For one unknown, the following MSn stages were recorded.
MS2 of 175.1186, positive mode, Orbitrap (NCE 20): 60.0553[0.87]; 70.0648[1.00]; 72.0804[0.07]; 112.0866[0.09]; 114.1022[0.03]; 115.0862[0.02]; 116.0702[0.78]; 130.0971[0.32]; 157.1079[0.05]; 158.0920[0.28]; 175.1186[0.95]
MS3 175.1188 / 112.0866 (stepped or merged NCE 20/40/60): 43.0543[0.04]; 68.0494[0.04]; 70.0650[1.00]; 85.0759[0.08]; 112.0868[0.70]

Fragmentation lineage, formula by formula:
C6H15N4O2+, minus CH5NO2 gives C5H10N3+
- Ion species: [M+H]+
- Proposed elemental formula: C6H14N4O2
- Ontology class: Organic acids and derivatives > Carboxylic acids and derivatives > Amino acids, peptides, and analogues
- Annotation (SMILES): NC(N)=NCCCC(N)C(=O)O
- Library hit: Arginine
